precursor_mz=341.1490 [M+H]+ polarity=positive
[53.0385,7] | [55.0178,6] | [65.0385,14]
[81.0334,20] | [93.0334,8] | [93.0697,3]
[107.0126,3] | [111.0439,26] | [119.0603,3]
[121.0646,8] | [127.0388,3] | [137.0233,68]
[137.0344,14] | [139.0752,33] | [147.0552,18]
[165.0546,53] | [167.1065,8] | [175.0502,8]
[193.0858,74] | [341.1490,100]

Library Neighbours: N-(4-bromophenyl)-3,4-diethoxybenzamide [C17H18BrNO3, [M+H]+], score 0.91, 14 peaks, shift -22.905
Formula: C19H20N2O4
Fragments: 193.0858 C11H13O3+, 165.0546 C9H9O3+, 139.0752 C8H11O2+
Smiles: c12cc(NC(=O)c3ccc(OCC)c(OCC)c3)ccc1NC(=O)C2
Instrument: Orbitrap ID-X, MSn scans merged into one pseudo-MS2
Collision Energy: NCE 20/30/40/60 merged
